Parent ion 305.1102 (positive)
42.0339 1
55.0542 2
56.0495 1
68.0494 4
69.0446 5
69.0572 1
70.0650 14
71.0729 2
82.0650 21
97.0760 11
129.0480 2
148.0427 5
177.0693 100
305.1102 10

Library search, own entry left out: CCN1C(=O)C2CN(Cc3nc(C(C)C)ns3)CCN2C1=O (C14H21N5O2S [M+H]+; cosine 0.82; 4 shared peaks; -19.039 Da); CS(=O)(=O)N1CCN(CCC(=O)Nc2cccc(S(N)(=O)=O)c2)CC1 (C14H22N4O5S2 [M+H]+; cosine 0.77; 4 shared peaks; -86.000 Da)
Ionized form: [M+H]+
Formula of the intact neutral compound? C11H20N4O2S2
What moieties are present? tertiary amine; sulfonamide; pyrrolidine
Molecular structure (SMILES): CC(C)c1nsc(CN2CCC(NS(C)(=O)=O)C2)n1
MS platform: Orbitrap ID-X
Which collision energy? merged NCE 20/30/60
